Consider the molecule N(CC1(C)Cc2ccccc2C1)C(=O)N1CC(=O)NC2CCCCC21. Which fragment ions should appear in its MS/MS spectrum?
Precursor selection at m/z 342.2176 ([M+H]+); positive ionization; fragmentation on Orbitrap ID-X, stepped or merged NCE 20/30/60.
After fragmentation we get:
Ion m/z | 98.0961 | 181.0971 | 81.0696 | 155.1177 | 127.1228 | 101.0343 | 342.2172 | 153.1020 | 110.0962 | 79.0539 | 96.0804 | 73.0393 | 56.0128 | 56.0492 | 145.1011 | 138.0912 | 117.0697 | 42.0337 | 91.0539
I(rel) | 100 | 99 | 97 | 87 | 66 | 47 | 46 | 44 | 21 | 13 | 7 | 6 | 4 | 4 | 4 | 3 | 3 | 3 | 2
